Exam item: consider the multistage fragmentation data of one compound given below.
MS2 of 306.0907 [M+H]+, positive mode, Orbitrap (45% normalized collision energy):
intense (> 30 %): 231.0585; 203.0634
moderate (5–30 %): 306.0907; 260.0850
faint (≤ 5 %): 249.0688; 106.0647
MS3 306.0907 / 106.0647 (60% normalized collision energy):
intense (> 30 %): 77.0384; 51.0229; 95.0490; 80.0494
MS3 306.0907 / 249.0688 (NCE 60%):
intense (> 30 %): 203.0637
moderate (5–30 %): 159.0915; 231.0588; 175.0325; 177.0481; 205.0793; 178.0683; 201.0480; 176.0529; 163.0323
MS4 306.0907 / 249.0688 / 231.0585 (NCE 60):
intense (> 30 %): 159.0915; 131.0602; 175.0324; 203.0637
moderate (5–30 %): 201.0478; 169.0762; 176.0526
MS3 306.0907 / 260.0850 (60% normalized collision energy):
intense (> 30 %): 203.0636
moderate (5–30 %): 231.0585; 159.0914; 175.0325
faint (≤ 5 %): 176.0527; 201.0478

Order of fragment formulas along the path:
C14H16N3O3S+, minus C2H3NO gives C12H13N2O2S+, minus H2O gives C12H11N2OS+
C14H16N3O3S+, minus CH2O2 gives C13H14N3OS+
Formula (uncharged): C14H15N3O3S. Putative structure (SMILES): C1CCc2cc3c(N)c(C(=O)NCC(=O)O)sc3nc2C1.
